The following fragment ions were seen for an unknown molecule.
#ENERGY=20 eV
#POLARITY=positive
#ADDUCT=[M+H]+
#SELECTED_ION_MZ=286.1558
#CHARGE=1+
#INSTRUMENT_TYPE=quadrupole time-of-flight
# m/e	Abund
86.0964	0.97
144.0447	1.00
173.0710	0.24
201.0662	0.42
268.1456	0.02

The [M+H]+ assignment implies a neutral mass of 286.1558 - 1.0073 = 285.1485 Da.
21 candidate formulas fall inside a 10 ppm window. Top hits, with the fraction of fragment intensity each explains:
C8H21ClFN7O +1.8 ppm, 100%
C7H21FN7O2P +2.4 ppm, 100%
C16H19N3O2 +2.8 ppm, 100%
C8H23N5O4S +5.1 ppm, 100%
C11H20ClN7 +5.8 ppm, 99%
No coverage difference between C16H19N3O2 and C8H23N5O4S was observed; formula = C16H19N3O2 (+2.8 ppm, RDBE 9).
My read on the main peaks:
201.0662 C11H9N2O2+, loss of piperidine (C5H11N)
173.0710 C10H9N2O+, loss of C6H11NO
144.0447 C9H6NO+, loss of C7H14N2O
86.0964 C5H12N+, loss of C11H8N2O2
Which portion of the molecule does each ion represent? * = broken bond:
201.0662 *C(=O)CNC(=O)c1cc2ccccn2c1
173.0710 *CNC(=O)c1cc2ccccn2c1
144.0447 *C(=O)c1cc2ccccn2c1
86.0964 *N1CCCCC1
So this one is N-[2-oxo-2-(piperidin-1-yl)ethyl]indolizine-2-carboxamide, C16H19N3O2, with SMILES O=C(NCC(=O)N1CCCCC1)c1cc2ccccn2c1.
